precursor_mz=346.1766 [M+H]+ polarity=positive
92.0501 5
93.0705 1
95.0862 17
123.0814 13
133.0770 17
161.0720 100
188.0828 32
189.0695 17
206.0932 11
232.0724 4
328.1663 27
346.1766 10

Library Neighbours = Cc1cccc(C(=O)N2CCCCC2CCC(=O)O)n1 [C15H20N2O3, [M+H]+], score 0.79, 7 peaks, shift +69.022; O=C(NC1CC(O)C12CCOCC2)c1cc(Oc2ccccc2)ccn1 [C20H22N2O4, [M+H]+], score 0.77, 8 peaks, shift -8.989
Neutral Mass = 345.1689
Formula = C18H23N3O4
Precursor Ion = C18H24N3O4+
Smiles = Cn1c(=O)n(CC(=O)NC2(C)CCCCC2C(=O)O)c2ccccc21
Name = 2-methyl-2-[2-(3-methyl-2-oxo-2,3-dihydro-1H-1,3-benzodiazol-1-yl)acetamido]cyclohexane-1-carboxylic acid
Instrument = Bruker timsTOF Pro 2
Collision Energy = stepped 20/40/60 eV
Ccs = 182.1
